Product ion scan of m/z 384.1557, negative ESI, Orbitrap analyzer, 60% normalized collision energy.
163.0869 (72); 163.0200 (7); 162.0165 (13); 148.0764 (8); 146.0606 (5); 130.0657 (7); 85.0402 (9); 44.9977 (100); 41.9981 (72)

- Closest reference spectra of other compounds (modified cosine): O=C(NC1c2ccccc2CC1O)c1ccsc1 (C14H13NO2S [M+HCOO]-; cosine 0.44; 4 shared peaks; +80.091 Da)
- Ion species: [M+HCOO]-
- What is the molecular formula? C19H21N3O3
- What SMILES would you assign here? O=C(NCCNC(=O)c1ccccc1)NC1c2ccccc2CC1O
